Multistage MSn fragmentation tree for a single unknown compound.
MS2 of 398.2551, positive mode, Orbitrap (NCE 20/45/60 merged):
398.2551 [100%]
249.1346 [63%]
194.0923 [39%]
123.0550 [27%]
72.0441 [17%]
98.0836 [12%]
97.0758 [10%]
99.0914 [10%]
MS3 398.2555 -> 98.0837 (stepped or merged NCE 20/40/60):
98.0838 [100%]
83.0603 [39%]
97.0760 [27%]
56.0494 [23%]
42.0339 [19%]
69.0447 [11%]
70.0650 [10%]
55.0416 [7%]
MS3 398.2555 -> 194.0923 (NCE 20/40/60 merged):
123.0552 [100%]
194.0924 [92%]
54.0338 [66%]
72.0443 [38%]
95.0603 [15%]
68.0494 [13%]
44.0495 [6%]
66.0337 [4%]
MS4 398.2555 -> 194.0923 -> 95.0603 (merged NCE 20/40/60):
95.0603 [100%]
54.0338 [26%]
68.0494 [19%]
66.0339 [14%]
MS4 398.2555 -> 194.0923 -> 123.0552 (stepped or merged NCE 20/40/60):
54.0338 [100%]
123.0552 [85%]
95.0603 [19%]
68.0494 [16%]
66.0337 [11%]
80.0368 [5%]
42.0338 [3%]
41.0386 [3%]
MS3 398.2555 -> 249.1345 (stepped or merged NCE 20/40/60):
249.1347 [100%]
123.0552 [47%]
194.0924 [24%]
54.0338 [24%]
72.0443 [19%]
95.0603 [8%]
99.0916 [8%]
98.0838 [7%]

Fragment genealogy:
C22H32N5O2+ -(C17H22N3O2)-> C5H10N2+
C22H32N5O2+ -(C13H20N2)-> C9H12N3O2+ -(C4H5NO2)-> C5H7N2+
C22H32N5O2+ -(C13H20N2)-> C9H12N3O2+ -(C3H5NO)-> C6H7N2O+
C22H32N5O2+ -(C10H15N)-> C12H17N4O2+
Adduct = [M+H]+
Formula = C22H31N5O2
Smiles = CCCCN(C(=O)Cn1nc(C(=O)N2CCN(C)CC2)cc1C)c1ccccc1
